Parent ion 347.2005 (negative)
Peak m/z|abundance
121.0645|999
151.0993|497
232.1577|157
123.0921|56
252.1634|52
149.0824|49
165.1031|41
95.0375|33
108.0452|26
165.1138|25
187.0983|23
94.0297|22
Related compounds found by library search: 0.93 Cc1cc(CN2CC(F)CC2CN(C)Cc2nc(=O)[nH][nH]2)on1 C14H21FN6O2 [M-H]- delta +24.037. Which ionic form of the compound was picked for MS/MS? [M-H]-. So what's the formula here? C17H25FN6O. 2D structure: Cc1cc(CN2CC(F)CC2CN(C)Cc2nc(C3CC3)n[nH]2)on1. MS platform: Bruker timsTOF Pro 2. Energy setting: 40 eV. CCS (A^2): 182.1.
